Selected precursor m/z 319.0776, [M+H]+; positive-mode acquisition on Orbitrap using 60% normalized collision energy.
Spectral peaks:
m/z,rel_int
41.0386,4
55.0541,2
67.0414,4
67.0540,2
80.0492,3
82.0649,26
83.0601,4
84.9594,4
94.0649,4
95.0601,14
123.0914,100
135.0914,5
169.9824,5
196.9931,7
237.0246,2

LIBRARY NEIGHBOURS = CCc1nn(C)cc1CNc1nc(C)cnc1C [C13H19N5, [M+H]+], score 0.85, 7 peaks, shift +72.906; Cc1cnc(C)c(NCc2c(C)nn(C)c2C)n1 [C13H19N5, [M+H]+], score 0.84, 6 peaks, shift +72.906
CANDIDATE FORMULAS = C15H15ClN4S (-0.9 ppm), C7H19ClN6O2S2 (+1.2 ppm), C13H11FN6OS (+1.3 ppm); 41 CHNOPSFCl formulas within 5 ppm
FORMULA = C15H15ClN4S
RDBE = 10
GROUPS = benzene ring; imidazole; thiazole; aryl chloride
SMILES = C1C(Cn2ccnc2C)CN1c1nc2ccc(Cl)cc2s1
